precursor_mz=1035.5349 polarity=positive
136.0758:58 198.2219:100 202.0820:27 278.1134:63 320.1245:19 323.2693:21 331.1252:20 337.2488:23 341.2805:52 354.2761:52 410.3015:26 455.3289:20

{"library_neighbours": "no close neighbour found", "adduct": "[M+H]+", "formula": "C47H74N10O16", "class": "Peptidomimetics / Hybrid peptides", "name": "Bacillomycin Lc 2", "smiles": "CC(C)CCCCCCCCCC1CC(=O)NC(CC(N)=O)C(=O)NC(Cc2ccc(O)cc2)C(=O)NC(CC(N)=O)C(=O)NC(CO)C(=O)NC(CCC(=O)O)C(=O)NC(CO)C(=O)NC(C(C)O)C(=O)N1", "reported_from": "Bacillus subtilis", "instrument": "Orbitrap ID-X", "collision_energy": "NCE 30"}
